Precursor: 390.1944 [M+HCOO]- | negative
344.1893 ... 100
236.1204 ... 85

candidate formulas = C18H24FN5O (-0.8 ppm), C12H29ClFN5O3 (+5.5 ppm), C15H28ClN5O2 (+8.8 ppm), C13H30F2N3O3P (-8.9 ppm); 27 CHNOPSFCl formulas within 10 ppm
formula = C18H24FN5O
neutral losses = CH2O2 (formic acid from the adduct) to 344.1893
name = 3-[(3,5-dimethyl-1H-pyrazol-4-yl)methyl]-1-[1-(2-fluorophenyl)piperidin-3-yl]urea
smiles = Cc1n[nH]c(C)c1CNC(=O)NC1CCCN(c2ccccc2F)C1
instrument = Bruker timsTOF Pro 2
collision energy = 20/40/60 eV combined
ccs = 199.1
